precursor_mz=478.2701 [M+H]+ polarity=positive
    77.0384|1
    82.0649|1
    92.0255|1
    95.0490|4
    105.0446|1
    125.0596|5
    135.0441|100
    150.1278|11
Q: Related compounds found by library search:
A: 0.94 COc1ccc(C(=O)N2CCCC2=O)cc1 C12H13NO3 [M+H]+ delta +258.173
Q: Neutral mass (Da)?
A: 477.2628
Q: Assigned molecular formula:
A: C28H35N3O4
Q: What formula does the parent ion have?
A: C28H36N3O4+
Q: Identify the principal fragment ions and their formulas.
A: 135.0441 C8H7O2+; 95.0490 C6H7O+
Q: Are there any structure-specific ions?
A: 135.0441 = methylenedioxybenzyl or methoxybenzoyl
Q: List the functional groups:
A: amide, methoxy, benzene ring, piperidine
Q: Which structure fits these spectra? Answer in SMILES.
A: COc1ccc(C(=O)N(C2CCCC2)C2(C(=O)NCc3ccccc3)CCN(C(C)=O)CC2)cc1
Q: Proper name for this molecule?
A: 1-ACETYL-N-BENZYL-4-(N-CYCLOPENTYL4-METHOXYBENZAMIDO)PIPERIDINE-4-CARBOXAMIDE
Q: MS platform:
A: Orbitrap ID-X
Q: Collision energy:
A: NCE 60%
